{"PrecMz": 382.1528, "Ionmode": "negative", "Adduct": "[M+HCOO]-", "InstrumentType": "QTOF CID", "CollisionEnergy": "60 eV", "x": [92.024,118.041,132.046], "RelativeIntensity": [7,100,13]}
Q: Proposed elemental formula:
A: C18H19N5O2
Q: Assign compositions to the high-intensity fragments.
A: 132.046 C8H6NO-, 118.041 C6H4N3-
Q: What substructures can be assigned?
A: amide, benzene ring, imidazole, pyrimidine
Q: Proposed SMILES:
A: Cc1ccc(NC(=O)c2cn3cccnc3n2)cc1C(=O)NC(C)C
Q: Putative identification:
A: N-{4-methyl-3-[(propan-2-yl)carbamoyl]phenyl}imidazo[1,2-a]pyrimidine-2-carboxamide
